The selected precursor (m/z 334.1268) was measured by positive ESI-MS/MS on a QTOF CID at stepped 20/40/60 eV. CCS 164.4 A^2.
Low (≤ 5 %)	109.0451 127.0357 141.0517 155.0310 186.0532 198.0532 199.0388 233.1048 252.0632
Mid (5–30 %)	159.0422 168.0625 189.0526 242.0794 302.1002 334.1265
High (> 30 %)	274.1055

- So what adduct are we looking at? [M+H]+
- Which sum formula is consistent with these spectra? C15H18F3NO4
- Main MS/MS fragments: 302.1002 C14H15F3NO3+; 274.1055 C13H15F3NO2+; 189.0526 C9H8F3O+; 168.0625 C9H8F2N+; 159.0422 C8H6F3+
- Sum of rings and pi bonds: 6
- Annotated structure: COC(C(=O)N1CC(O)C(OC)C1)c1ccccc1C(F)(F)F
